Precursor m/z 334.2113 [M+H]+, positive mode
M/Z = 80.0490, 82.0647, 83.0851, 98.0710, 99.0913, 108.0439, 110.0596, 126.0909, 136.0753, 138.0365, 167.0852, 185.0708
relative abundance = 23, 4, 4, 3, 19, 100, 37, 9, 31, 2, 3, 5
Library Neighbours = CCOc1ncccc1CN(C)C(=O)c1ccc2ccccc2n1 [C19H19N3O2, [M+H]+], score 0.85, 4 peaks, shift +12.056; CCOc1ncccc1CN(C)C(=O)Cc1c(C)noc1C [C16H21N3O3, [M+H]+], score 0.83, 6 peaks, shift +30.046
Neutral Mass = 333.2052
Candidate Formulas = C12H28N7O2P (-0.6 ppm), C18H27N3O3 (-3.7 ppm), C16H26F3N3O (+3.7 ppm), C14H23N9O (+4.4 ppm); 9 CHNOPSFCl formulas within 5 ppm
Formula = C18H27N3O3
Precursor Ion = C18H28N3O3+
Fragments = 136.0753 C8H10NO+, 110.0596 C6H8NO+, 108.0439 C6H6NO+
Smiles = CN(Cc1cccnc1OCC)C(=O)CC1CCN(C(C)=O)CC1
Name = 2-(1-ACETYLPIPERIDIN-4-YL)-N-[(2-ETHOXYPYRIDIN-3-YL)METHYL]-N-METHYLACETAMIDE
Instrument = Orbitrap ID-X
Collision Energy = NCE 60%
